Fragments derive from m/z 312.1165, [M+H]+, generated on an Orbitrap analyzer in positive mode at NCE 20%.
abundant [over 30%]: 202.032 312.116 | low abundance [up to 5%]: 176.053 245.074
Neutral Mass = 311.1092
Formula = C17H17N3OS
Fragments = 245.074 C13H13N2OS+, 202.032 C11H8NOS+
Smiles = Cc1nc(-c2ccccc2)c(C(=O)NCCn2cccc2)s1
